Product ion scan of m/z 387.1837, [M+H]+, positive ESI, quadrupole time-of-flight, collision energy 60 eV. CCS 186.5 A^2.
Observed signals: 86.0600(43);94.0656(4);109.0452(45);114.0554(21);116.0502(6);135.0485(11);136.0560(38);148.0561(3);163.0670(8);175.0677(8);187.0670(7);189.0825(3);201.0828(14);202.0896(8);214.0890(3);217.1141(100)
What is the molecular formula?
C20H23FN4O3
2D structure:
O=C(CN1CCOCC1=O)N1CC(C)(C)C1c1nccn1-c1cccc(F)c1
